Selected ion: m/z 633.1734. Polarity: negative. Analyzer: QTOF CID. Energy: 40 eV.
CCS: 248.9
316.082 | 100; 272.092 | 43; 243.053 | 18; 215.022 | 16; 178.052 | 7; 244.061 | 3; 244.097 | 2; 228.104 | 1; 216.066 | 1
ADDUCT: [2M-H]-
FORMULA: C16H15NO6
FRAGMENTS: 316.082 C16H14NO6-; 272.092 C15H14NO4-; 244.061 C13H10NO4-; 178.052 C9H8NO3-
SMILES: O1CCOc2cc(C(=O)NCc3cc(C(=O)O)c(C)o3)ccc21
